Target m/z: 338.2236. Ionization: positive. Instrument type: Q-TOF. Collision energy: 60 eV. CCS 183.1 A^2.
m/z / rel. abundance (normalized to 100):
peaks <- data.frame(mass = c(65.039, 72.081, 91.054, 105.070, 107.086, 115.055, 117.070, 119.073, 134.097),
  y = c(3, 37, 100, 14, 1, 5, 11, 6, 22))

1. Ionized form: [M+H]+
2. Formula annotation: C21H27N3O
3. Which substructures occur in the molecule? tertiary amine; urea; benzene ring
4. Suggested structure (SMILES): CC(C)(CNC(=O)NCc1ccccc1)N1CCc2ccccc2C1
5. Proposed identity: 3-benzyl-1-[2-methyl-2-(1,2,3,4-tetrahydroisoquinolin-2-yl)propyl]urea
